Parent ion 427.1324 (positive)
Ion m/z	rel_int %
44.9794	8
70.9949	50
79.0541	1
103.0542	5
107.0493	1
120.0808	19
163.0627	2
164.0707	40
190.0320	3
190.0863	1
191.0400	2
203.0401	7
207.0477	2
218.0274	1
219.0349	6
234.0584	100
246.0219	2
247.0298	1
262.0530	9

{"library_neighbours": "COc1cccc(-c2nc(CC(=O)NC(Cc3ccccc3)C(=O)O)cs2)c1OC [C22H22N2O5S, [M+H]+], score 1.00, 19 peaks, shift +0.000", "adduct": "[M+H]+", "formula": "C22H22N2O5S", "smiles": "COc1ccc(-c2nc(CC(=O)NC(Cc3ccccc3)C(=O)O)cs2)cc1OC", "instrument": "Orbitrap ID-X", "collision_energy": "60% (normalized)"}
